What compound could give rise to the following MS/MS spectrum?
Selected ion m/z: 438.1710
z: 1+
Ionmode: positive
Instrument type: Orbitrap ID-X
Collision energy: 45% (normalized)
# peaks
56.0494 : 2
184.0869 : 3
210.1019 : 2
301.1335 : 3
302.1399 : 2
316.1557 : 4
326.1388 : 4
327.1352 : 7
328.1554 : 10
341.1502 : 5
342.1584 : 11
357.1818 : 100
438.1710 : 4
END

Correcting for [M+H]+, the parent compound comes out at 438.1710 - 1.0073 = 437.1637 Da.
Note: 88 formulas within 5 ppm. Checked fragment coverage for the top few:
C14H28F4N5O2PS -0.1 ppm, 98%
C13H31Cl2FN7O2P -0.2 ppm, 97%
C21H29ClN3O3P +0.5 ppm, 98%
C21H23N7O2S +0.8 ppm, 100%
C18H24FN7O3S -1.9 ppm, 98%
Record: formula C21H23N7O2S; mass accuracy +0.8 ppm; RDBE 14; chosen by fragment support.
Can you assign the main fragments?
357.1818 C21H21N6+, loss of H3NO2S
342.1584 C20H18N6+, loss of CH6NO2S
341.1502 C20H17N6+, loss of CH7NO2S
328.1554 C20H18N5+, loss of CH6N2O2S
184.0869 C11H10N3+, loss of C10H14N4O2S
Parts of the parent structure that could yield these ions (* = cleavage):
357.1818 *c1cc(Nc2nccc(N(C)c3ccc4c(C)n(C)nc4c3)n2)ccc1C
184.0869 *c1ccnc(Nc2ccc(C)c(*)c2)n1
Here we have Pazopanib, C21H23N7O2S, whose SMILES is Cc1ccc(Nc2nccc(N(C)c3ccc4c(C)n(C)nc4c3)n2)cc1S(N)(=O)=O.
